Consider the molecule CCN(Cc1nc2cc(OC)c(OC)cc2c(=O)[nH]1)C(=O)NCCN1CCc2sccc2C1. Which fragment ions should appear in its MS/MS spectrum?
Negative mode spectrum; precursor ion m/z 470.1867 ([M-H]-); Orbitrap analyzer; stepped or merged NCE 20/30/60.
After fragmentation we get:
189.0300	4
204.0535	12
204.0773	12
232.0722	35
246.0880	4
247.0958	32
262.1194	100
